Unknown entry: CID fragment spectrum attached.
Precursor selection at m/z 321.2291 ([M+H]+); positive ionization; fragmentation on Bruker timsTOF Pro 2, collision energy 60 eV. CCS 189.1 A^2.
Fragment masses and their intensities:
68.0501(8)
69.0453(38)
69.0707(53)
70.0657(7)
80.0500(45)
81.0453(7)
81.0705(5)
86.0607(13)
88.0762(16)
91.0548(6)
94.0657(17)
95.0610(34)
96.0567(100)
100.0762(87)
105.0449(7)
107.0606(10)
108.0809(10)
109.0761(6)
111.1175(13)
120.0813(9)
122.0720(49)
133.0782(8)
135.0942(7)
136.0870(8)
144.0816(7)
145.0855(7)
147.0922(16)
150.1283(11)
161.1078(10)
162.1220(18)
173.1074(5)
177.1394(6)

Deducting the [M+H]+ adduct from the precursor gives 321.2291 - 1.0073 = 320.2218 Da.
Within 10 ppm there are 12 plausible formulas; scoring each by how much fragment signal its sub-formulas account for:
C10H28N10S -0.3 ppm, 59%
C17H28N4O2 +1.9 ppm, 95%
C15H33N2O3P -3.3 ppm, 64%
C10H25FN10O +6.7 ppm, 80%
C12H26F2N8 -9.4 ppm, 59%
The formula C17H28N4O2 best accounts for the observed fragments, at +1.9 ppm and RDBE 6.
Fragment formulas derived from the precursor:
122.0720 C6H8N3+, loss of C11H21NO2
100.0762 C5H10NO+, loss of C12H19N3O; methylene-morpholinium
96.0567 C4H6N3+, loss of C13H23NO2
80.0500 C5H6N+, loss of C12H23N3O2
69.0707 C5H9+, loss of C12H20N4O2
Spectrum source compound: C1(Nc2cnn(CC(=O)N3CCOCC3)c2)CCC(C)CC1C, C17H28N4O2.
